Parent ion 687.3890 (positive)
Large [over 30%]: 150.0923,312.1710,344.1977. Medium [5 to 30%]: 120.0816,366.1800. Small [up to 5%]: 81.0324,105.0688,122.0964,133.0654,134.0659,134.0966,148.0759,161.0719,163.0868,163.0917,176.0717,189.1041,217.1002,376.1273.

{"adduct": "[2M+H]+", "neutral_mass": "343.1896", "formula": "C19H25N3O3", "fragments": "344.1977 C19H26N3O3+, 312.1710 C18H22N3O2+, 150.0923 C9H12NO+, 148.0759 C9H10NO+, 120.0816 C8H10N+", "smiles": "CCC(NC(=O)N1CCCC1c1ccc(COC)o1)c1ccncc1", "instrument": "Bruker timsTOF Pro 2", "collision_energy": "stepped 20/40/60 eV", "ccs": "260.2"}
